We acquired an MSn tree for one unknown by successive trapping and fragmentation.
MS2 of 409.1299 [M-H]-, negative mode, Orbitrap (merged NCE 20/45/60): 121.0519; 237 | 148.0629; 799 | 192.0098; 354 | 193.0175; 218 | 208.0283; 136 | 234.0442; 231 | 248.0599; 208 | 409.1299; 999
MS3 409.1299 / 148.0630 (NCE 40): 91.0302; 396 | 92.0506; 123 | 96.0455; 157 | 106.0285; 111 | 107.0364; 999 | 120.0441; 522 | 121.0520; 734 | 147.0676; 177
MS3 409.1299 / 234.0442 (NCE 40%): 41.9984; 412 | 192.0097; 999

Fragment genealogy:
C19H18ClN8O-, minus C13H12ClN3O gives C6H6N5-
C19H18ClN8O-, minus C8H9N5 gives C11H9ClN3O-
1. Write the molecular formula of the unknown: C19H19ClN8O
2. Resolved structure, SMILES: c1(CN2CCN(c3cncc4nc(C)nn34)CC2)nc2ccc(Cl)cc2c(=O)[nH]1
